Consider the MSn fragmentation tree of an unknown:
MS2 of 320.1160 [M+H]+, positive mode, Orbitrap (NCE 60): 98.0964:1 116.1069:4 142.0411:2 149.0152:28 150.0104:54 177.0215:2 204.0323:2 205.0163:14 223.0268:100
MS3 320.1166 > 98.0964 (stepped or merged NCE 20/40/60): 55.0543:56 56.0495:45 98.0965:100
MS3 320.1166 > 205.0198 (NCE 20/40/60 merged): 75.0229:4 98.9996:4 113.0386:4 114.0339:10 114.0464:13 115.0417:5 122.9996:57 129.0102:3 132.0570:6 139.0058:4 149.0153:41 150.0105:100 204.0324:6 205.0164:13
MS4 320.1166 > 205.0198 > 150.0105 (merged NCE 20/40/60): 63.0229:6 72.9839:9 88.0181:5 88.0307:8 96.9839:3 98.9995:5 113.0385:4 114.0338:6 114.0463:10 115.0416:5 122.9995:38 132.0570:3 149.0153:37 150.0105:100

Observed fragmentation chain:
C16H19ClN3O2+ -(C10H7ClN2O2)-> C6H12N+
Empirical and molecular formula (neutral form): C16H18ClN3O2. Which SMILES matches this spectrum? CC1COCCN(C(=O)c2cc(-c3ccccc3Cl)n[nH]2)C1.
